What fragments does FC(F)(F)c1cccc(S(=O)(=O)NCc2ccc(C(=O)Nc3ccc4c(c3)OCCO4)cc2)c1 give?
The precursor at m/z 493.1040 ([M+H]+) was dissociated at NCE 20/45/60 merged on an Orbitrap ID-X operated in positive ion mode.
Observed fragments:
| m/z | rel. int. |
|---|---|
| 104.0490 | 21 |
| 107.0123 | 12 |
| 119.0489 | 19 |
| 132.0440 | 100 |
| 150.0546 | 21 |
| 342.0402 | 16 |
| 453.0910 | 12 |
| 493.1041 | 31 |
